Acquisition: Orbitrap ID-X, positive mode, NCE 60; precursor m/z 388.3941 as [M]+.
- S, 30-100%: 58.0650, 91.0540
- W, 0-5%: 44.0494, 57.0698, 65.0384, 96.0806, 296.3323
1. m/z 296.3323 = C20H42N+
2. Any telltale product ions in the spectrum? 91.0540 = benzyl/tropylium; 58.0650 = dimethyliminium
3. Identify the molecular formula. C27H50N+
4. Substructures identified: quaternary ammonium, benzene ring, long alkyl chain
5. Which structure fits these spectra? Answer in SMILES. CCCCCCCCCCCCCCCCCC[N+](C)(C)Cc1ccccc1
6. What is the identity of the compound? N-Benzyldimethylstearyl ammonium
